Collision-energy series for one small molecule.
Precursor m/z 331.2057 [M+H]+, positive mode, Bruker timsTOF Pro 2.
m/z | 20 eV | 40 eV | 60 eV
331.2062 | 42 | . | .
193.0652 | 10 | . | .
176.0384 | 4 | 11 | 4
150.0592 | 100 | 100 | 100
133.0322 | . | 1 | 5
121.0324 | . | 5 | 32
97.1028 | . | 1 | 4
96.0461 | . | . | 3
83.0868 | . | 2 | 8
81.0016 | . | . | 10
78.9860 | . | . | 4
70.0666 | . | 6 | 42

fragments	176.0384 C6H10NO3S+; 150.0592 C5H12NO2S+; 121.0324 C4H9O2S+; 81.0016 CH5O2S+; 70.0666 C4H8N+
formula	C16H30N2O3S
smiles	N(C(=O)N1CCC(S(C)(=O)=O)C1)C1CCC(CC)(CC)CC1
